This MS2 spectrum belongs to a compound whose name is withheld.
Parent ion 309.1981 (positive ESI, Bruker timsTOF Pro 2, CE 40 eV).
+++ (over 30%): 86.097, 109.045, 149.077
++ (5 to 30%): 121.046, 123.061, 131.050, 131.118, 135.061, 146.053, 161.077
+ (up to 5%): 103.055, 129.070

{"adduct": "[M+H]+", "fragments": "149.077 C10H10F+, 109.045 C7H6F+, 86.097 C5H12N+", "diagnostic_ions": "109.045 = fluorobenzyl", "formula": "C17H25FN2O2", "rdbe": "6", "smiles": "CCN(CC)CC(=O)NC1(c2cccc(F)c2)CCOCC1"}
